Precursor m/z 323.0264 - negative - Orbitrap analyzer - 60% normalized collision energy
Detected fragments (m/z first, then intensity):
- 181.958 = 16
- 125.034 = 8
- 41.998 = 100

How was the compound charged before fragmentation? [M-H]-
Top-ranked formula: C14H13ClN2O3S
Precursor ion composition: C14H12ClN2O3S-
IHD? 9
Chemotaxonomic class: Organoheterocyclic compounds > Benzothiophenes > 1-benzothiophenes
Structure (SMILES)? COc1ccc2c(Cl)c(C(=O)NNC(=O)C3CC3)sc2c1
